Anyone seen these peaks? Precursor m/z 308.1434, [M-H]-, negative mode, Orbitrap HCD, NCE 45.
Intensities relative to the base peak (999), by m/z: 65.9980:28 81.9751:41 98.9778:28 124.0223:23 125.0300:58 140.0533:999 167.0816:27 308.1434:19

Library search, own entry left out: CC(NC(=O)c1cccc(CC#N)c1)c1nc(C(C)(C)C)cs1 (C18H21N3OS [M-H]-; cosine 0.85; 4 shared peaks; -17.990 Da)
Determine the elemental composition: C15H23N3O2S
Substructure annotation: amide; lactam; thiazole
Please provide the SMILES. CC(NC(=O)C1CCCC(=O)N1)c1nc(C(C)(C)C)cs1
